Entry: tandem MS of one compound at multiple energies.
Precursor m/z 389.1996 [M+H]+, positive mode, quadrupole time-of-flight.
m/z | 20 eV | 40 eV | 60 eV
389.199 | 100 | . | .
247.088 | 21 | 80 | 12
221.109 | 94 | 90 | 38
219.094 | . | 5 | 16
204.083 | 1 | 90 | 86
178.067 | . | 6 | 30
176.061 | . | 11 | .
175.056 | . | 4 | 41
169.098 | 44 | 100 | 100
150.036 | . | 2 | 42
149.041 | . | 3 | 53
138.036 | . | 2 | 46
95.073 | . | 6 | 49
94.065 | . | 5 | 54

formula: C20H25FN4O3
smiles: CN1CCC(CNC(=O)N2CCC(c3noc4cc(F)ccc34)CC2)CC1=O
